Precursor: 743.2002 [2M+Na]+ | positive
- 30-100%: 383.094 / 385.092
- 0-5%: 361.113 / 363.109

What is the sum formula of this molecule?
C16H19ClF2N2O3
Precursor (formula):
C32H38Cl2F4N4NaO6+
Top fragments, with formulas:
383.094 C16H19ClF2N2NaO3+
Ring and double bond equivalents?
7
Instrument:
Bruker timsTOF Pro 2
CE:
20/40/60 eV combined
Collision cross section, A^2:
250.3
